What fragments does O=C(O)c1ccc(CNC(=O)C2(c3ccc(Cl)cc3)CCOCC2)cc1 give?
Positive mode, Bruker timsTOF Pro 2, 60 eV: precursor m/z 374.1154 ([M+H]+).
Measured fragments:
```
m/z 102.0471, int 0.139, assignment C8H6+
m/z 103.0542, int 0.171, assignment C8H7+
m/z 115.0545, int 0.207, assignment C9H7+
m/z 116.0620, int 0.181, assignment C9H8+
m/z 125.0157, int 1.000, assignment C7H6Cl+
m/z 129.0704, int 0.384, assignment C10H9+
m/z 130.0780, int 0.595, assignment C10H10+
m/z 137.0158, int 0.975, assignment C8H6Cl+
m/z 139.0317, int 0.358, assignment C8H8Cl+
m/z 142.0784, int 0.206, assignment C11H10+
m/z 151.0313, int 0.172, assignment C9H8Cl+
m/z 165.0472, int 0.234, assignment C10H10Cl+
```
